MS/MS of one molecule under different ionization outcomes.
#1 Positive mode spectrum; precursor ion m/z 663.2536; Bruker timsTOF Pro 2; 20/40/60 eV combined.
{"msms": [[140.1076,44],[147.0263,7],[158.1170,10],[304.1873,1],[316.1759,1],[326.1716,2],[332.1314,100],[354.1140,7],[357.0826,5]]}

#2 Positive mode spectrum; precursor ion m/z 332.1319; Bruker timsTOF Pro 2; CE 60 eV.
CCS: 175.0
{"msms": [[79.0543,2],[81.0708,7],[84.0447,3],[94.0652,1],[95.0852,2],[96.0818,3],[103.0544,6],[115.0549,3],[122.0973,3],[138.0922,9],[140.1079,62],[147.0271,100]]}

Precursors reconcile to 331.1232 from 663.2536 as [2M+H]+, 331.1246 from 332.1319 as [M+H]+.
Neutral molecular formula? C18H21NO3S. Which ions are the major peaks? from the [2M+H]+ precursor, 332.1314 C18H22NO3S+; 158.1170 C8H16NO2+; 147.0263 C9H7S+; 140.1076 C8H14NO+. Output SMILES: O=C(O)CCC1CCCCN1C(=O)Cc1csc2ccccc12.
